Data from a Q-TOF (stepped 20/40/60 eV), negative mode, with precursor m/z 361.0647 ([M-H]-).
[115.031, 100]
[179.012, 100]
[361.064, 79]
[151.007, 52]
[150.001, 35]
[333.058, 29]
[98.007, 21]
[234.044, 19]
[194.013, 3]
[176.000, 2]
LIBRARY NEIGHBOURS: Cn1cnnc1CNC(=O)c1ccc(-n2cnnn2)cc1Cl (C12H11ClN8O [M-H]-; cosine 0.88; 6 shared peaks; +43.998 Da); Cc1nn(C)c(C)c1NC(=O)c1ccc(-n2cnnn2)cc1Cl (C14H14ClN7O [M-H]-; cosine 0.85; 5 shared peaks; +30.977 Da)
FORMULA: C15H15ClN6OS
SMILES: c1nc(C(C)(C)NC(=O)c2ccc(-n3cnnn3)cc2Cl)sc1C
NAME: 2-chloro-N-[2-(5-methyl-1,3-thiazol-2-yl)propan-2-yl]-4-(1H-1,2,3,4-tetrazol-1-yl)benzamide
